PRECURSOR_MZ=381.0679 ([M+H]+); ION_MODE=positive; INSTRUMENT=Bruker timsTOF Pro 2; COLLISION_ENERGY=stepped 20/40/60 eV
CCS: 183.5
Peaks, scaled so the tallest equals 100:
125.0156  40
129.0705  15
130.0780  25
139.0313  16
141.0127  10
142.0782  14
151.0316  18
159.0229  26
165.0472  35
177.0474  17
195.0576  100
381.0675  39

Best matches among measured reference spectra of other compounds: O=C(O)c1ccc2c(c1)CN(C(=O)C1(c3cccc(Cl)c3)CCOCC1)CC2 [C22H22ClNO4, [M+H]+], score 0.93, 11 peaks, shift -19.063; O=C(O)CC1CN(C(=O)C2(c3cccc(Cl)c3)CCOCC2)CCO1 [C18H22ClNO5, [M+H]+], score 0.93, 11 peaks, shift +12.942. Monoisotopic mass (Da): 380.0598. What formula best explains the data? C17H17ClN2O4S. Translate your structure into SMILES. O=C(O)c1csc(CNC(=O)C2(c3cccc(Cl)c3)CCOCC2)n1.
